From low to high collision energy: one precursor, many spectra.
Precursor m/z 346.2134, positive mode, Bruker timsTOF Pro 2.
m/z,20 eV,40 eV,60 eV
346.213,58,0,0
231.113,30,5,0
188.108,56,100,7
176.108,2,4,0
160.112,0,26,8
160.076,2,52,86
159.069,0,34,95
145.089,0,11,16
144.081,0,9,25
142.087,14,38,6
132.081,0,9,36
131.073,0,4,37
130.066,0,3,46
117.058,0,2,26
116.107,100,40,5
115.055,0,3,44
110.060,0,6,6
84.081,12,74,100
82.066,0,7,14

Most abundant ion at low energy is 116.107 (C6H14NO+); at high energy it is 84.081 (C5H10N+).
So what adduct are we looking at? [M+H]+
Write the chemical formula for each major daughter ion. 231.113 C13H15N2O2+, 188.108 C12H14NO+, 160.112 C11H14N+, 160.076 C10H10NO+, 159.069 C10H9NO+, 145.089 C10H11N+, 144.081 C10H10N+, 142.087 C7H12NO2+
Molecular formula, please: C19H27N3O3
Propose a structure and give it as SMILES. CCOc1cccc2[nH]cc(CCNC(=O)N3CCCC(OC)C3)c12
Chemical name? N-[2-(4-ethoxy-1H-indol-3-yl)ethyl]-3-methoxypiperidine-1-carboxamide
